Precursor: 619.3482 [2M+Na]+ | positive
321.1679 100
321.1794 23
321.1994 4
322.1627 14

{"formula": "C17H22N4O", "fragments": "321.1679 C17H22N4NaO+", "instrument": "Bruker timsTOF Pro 2", "collision_energy": "20 eV", "ccs": "273.3"}
